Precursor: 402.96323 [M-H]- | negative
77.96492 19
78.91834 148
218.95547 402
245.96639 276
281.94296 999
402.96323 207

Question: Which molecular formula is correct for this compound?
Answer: C13H14BrClN4O2S
Question: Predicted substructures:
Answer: sulfonamide, benzene ring, pyrimidine, aryl chloride, aryl bromide
Question: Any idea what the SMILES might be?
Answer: c1cc(-c2c(Cl)ncnc2NS(=O)(=O)NCCC)ccc1Br
Question: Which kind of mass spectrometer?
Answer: Orbitrap ID-X
Question: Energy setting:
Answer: merged NCE 20/30/60
